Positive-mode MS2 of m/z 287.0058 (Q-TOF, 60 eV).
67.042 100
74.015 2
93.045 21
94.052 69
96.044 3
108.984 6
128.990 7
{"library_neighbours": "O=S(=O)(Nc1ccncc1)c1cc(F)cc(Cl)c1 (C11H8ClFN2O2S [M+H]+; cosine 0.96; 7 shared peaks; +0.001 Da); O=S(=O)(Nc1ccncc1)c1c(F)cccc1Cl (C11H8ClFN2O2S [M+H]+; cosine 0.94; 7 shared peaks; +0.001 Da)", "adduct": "[M+H]+", "candidate_formulas": "C19H4ClF (-0.1 ppm), C11H8ClFN2O2S (+2.2 ppm), C10H7ClN2O6 (-2.6 ppm), C9H13ClFO3PS (-3.6 ppm); 62 CHNOPSFCl formulas within 10 ppm", "formula": "C11H8ClFN2O2S", "fragments": "128.990 C6H3ClF+, 108.984 C6H2Cl+, 94.052 C5H6N2+, 93.045 C5H5N2+", "groups": "sulfonamide; benzene ring; pyridine; aryl fluoride; aryl chloride", "smiles": "c1(F)c(Cl)cccc1S(=O)(=O)Nc1ccncc1"}
